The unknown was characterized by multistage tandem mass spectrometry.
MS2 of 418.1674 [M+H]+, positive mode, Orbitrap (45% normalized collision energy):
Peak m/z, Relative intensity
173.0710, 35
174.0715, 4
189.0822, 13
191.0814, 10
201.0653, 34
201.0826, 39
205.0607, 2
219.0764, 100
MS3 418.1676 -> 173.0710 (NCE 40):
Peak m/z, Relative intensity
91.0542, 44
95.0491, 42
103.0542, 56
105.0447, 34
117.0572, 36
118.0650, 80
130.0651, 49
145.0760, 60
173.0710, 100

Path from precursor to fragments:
C23H21FN5O2+ -(C13H12FN3O)-> C10H9N2O+
What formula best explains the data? C23H20FN5O2. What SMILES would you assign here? c1cc(F)ccc1-n1cnc2c1CCN(C(=O)c1cccc(-n3c(C)c[nH]c3=O)c1)C2.
